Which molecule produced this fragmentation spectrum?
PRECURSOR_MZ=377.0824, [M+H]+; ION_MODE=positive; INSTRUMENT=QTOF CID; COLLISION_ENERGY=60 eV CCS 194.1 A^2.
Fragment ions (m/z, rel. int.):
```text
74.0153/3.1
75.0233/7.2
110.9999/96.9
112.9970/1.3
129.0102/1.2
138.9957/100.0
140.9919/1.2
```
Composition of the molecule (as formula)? C19H18Cl2N2O2
Compound: 1-(4-chlorobenzoyl)-N-(4-chlorophenyl)piperidine-4-carboxamide
Proposed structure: O=C(Nc1ccc(Cl)cc1)C1CCN(C(=O)c2ccc(Cl)cc2)CC1
